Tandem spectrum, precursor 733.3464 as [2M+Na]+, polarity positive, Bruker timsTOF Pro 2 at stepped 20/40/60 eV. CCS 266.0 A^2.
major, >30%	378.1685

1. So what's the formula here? C21H25NO4
2. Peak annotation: 378.1685 C21H25NNaO4+
